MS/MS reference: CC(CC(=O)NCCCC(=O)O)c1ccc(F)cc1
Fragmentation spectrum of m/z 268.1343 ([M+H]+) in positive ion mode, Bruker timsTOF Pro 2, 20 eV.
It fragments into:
86.060 999 C4H8NO+
87.044 109 C4H7O2+
104.071 309 C4H10NO2+
123.061 658 C8H8F+
268.133 33 C14H19FNO3+
Ion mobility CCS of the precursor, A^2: 159.8
